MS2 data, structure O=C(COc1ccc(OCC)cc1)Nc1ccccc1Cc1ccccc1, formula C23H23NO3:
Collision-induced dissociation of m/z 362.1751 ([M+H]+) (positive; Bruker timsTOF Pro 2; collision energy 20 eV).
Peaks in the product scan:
{91.0542, 100} [C7H7+]
{106.0653, 29} [C7H8N+]
{138.0679, 11} [C8H10O2+]
{151.0758, 65} [C9H11O2+]
{182.0968, 14} [C13H12N+]
{184.1126, 23} [C13H14N+]
{196.1126, 78} [C14H14N+]
{227.1066, 14}
{228.1134, 10}
{241.1227, 21}
{284.1279, 15} [C17H18NO3+]
{362.1753, 68} [C23H24NO3+]
CCS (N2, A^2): 190.5
